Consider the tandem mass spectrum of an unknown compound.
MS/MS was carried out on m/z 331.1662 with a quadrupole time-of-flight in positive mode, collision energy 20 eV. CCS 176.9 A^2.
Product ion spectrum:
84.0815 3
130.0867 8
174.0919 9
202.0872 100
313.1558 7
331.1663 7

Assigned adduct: [M+H]+. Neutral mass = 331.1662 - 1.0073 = 330.1589 Da.
Mass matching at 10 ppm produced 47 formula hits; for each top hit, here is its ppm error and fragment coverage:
C11H22N8O2S +0.8 ppm, 100%
C9H24FN6O4P +2.6 ppm, 100%
C18H22N2O4 +2.9 ppm, 100%
Tie-break: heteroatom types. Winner C18H22N2O4 (+2.9 ppm, RDBE 9); runner-up C11H22N8O2S needs more element kinds.
Fragments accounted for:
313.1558 C18H21N2O3+, loss of water (H2O)
202.0872 C12H12NO2+, loss of C6H11NO2
174.0919 C11H12NO+, loss of C7H11NO3
130.0867 C6H12NO2+, loss of C12H11NO2
Likely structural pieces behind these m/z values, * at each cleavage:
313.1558 *C(=O)C1CCCCN1C(=O)CCC1Cc2ccccc2NC1=O
202.0872 *C(=O)CCC1Cc2ccccc2NC1=O
174.0919 *CCC1Cc2ccccc2NC1=O
130.0867 *N1CCCCC1C(=O)O
Structure: O=C1Nc2ccccc2CC1CCC(=O)N1CCCCC1C(=O)O (C18H22N2O4).
